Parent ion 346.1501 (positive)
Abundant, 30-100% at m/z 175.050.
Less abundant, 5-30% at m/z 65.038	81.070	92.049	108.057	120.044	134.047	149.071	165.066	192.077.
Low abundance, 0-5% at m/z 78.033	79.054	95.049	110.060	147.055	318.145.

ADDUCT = [M+H]+
CANDIDATE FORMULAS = C10H28N5O2PS2 (+1.8 ppm), C16H19N5O4 (-2.6 ppm), C13H28FNO4S2 (-4.5 ppm), C14H18F3N5O2 (+4.5 ppm); 25 CHNOPSFCl formulas within 5 ppm
FORMULA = C16H19N5O4
FRAGMENTS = 120.044 C7H6NO+; 110.060 C6H8NO+; 95.049 C6H7O+; 92.049 C6H6N+; 81.070 C6H9+; 79.054 C6H7+; 65.038 C5H5+
SMILES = COc1ccc(C(=O)NC2CCC(C(=O)O)CC2)cc1-n1cnnn1
INSTRUMENT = Orbitrap ID-X
COLLISION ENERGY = merged NCE 15/20/60
